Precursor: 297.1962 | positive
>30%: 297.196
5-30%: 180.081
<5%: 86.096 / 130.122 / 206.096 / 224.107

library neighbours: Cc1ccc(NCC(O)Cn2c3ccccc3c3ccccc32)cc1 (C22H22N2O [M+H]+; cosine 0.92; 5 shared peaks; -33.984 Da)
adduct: [M+H]+
candidate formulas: C19H24N2O (+0.2 ppm), C9H22F2N8O (+1.6 ppm), C16H25FN2O2 (-3.7 ppm); 6 CHNOPSFCl formulas within 5 ppm
formula: C19H24N2O
precursor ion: C19H25N2O+
smiles: CCN(CC)CC(O)Cn1c2ccccc2c2ccccc21
instrument: Orbitrap ID-X
collision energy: 20% (normalized)
